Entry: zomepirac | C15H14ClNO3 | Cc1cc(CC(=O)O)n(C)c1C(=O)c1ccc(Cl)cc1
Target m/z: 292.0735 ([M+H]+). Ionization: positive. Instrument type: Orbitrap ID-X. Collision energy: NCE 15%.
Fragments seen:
idx        Peak m/z   RA [%]     ion
1          108.0803   33         C7H10N+
2          136.0752   5          C8H10NO+
3          138.9940   100        C7H4ClO+
4          292.0734   20         C15H15ClNO3+
